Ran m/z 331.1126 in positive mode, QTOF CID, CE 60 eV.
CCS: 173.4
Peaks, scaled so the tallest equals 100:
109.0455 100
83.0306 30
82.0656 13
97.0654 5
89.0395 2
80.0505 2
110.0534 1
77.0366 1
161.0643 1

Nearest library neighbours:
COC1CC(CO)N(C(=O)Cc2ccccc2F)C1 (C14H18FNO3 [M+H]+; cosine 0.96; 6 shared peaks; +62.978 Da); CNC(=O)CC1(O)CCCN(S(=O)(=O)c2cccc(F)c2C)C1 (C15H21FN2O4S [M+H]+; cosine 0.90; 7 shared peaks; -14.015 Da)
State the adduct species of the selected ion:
[M+H]+
Formula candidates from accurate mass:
C14H19FN2O4S (+1.1 ppm), C9H22N4O5S2 (+6.5 ppm), C11H21Cl2FN4O2 (+8.4 ppm); 72 CHNOPSFCl formulas within 10 ppm
Neutral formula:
C14H19FN2O4S
Can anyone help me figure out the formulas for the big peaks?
109.0455 C7H6F+, 97.0654 C6H9O+, 82.0656 C5H8N+
Give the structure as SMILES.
Cc1ccc(F)cc1S(=O)(=O)NCC1(C(N)=O)CCOCC1
Assigned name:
4-[(5-fluoro-2-methylbenzenesulfonamido)methyl]oxane-4-carboxamide
